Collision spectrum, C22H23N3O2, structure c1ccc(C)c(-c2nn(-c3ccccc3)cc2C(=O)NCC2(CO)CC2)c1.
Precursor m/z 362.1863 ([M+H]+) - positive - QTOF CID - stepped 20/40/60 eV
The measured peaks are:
77.0391=11
104.0504=11
130.0661=20
233.1079=42
261.1029=100
344.1766=42
